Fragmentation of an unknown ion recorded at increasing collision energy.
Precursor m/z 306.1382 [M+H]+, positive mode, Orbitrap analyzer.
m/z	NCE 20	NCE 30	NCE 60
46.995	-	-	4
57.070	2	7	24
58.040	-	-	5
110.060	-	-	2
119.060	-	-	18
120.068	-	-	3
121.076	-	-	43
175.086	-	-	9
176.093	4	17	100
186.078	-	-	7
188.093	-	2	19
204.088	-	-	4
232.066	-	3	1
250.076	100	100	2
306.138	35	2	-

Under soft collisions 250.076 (C10H12N5OS+) leads; under hard collisions 176.093 (C8H10N5+) leads.
formula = C14H19N5OS
smiles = Cc1cccc(-c2nc(NC(=O)CSC(C)(C)C)n[nH]2)n1
